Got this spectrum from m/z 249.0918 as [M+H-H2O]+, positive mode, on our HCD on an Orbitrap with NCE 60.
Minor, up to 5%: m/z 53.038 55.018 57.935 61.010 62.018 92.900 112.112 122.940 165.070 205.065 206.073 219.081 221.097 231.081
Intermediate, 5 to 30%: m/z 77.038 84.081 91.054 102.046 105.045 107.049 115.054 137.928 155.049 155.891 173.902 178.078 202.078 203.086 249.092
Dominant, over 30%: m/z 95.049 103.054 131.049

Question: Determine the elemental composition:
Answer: C17H14O3
Question: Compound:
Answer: 2-HBA
Question: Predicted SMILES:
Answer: O=C(C=Cc1ccccc1O)C=Cc1ccccc1O
